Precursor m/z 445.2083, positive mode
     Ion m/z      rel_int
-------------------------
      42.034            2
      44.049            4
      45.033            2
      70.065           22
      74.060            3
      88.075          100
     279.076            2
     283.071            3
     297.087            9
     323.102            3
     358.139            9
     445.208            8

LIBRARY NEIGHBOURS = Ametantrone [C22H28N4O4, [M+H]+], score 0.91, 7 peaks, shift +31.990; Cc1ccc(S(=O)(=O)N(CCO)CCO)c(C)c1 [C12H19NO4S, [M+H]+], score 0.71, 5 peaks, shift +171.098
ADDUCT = [M+H]+
CANDIDATE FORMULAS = C22H28N4O6 (+0.3 ppm), C14H30ClFN8O5 (-0.3 ppm), C20H30F2N4O3S (+0.8 ppm), C17H31F3N4O4S (-1.8 ppm); 80 CHNOPSFCl formulas within 5 ppm
FORMULA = C22H28N4O6
PRECURSOR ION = C22H29N4O6+
GROUPS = ketone; phenol; alcohol; secondary amine; aniline nitrogen; benzene ring
SMILES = O=C1c2c(O)ccc(O)c2C(=O)c2c(NCCNCCO)ccc(NCCNCCO)c21
NAME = mitoxantrone
INSTRUMENT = Orbitrap ID-X, MSn scans merged into one pseudo-MS2
COLLISION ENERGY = merged NCE 20/30/40/60
